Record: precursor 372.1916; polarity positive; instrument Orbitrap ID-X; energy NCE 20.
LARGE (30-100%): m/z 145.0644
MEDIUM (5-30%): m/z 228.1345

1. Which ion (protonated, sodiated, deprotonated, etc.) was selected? [M+H]+
2. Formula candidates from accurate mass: C20H25N3O4 (-0.5 ppm), C15H28F3N3O2S (-3.0 ppm), C13H30FN5O2S2 (+4.9 ppm); 31 CHNOPSFCl formulas within 5 ppm
3. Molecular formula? C20H25N3O4
4. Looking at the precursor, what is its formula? C20H26N3O4+
5. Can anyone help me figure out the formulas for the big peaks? 228.1345 C10H18N3O3+, 145.0644 C10H9O+
6. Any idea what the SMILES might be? O=C1N(CC(=O)N(C)C(C)c2cc3ccccc3o2)C(=O)NC1(CC)CC
